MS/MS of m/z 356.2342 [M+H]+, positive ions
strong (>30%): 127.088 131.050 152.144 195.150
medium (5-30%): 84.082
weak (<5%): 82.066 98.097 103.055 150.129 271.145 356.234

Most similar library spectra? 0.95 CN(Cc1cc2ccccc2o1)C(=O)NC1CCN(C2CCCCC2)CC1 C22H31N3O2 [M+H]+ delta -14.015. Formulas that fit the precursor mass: C15H35Cl2N5 (-0.1 ppm), C11H30FN9OS (-2.5 ppm), C21H29N3O2 (+2.7 ppm); 30 CHNOPSFCl formulas within 10 ppm. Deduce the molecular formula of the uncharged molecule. C21H29N3O2. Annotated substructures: tertiary amine, urea, benzene ring, piperidine, furan. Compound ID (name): 3-[(1-benzofuran-2-yl)methyl]-1-(1-cyclopentylpiperidin-4-yl)-3-methylurea. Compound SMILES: CN(Cc1cc2ccccc2o1)C(=O)NC1CCN(C2CCCC2)CC1. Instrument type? Bruker timsTOF Pro 2. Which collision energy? 40 eV. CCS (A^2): 187.9.
